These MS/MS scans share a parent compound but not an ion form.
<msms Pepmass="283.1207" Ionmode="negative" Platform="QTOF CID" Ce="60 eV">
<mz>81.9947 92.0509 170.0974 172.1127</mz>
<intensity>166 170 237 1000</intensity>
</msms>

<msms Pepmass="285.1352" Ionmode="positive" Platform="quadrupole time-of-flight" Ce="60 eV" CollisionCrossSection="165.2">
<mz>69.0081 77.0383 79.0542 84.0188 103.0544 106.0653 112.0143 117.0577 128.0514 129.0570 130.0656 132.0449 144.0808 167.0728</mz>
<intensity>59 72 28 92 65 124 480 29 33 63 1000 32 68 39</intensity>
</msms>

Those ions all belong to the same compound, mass 284.1280 from 283.1207 as [M-H]-; 284.1279 from 285.1352 as [M+H]+.
- Based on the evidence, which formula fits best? C15H16N4O2
- Annotate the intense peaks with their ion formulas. from the [M-H]- precursor, 172.1127 C12H14N-; 170.0974 C12H12N-; 92.0509 C6H6N-
- Which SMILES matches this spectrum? O=C(c1nc(=O)[nH][nH]1)N1CC2(CCCC2)c2ccccc21
- Putative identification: 5-({1',2'-dihydrospiro[cyclopentane-1,3'-indol]-1'-yl}carbonyl)-2,3-dihydro-1H-1,2,4-triazol-3-one
